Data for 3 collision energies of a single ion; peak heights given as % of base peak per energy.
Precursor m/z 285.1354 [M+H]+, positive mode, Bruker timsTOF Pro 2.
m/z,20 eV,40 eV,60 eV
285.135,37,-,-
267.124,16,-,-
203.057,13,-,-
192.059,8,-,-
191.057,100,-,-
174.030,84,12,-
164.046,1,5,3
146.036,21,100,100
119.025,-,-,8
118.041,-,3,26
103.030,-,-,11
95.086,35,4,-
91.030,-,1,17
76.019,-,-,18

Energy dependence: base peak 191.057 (C8H7N4O2+) at low CE -> 146.036 (C7H4N3O+) at high CE.
Q: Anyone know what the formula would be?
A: C15H16N4O2
Q: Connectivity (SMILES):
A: O=C(NCC1(C2CC2)CC1)c1cc2c(=O)[nH]cnc2cn1
Q: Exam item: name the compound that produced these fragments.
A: N-({[1,1'-bi(cyclopropane)]-1-yl}methyl)-4-oxo-3H,4H-pyrido[3,4-d]pyrimidine-6-carboxamide
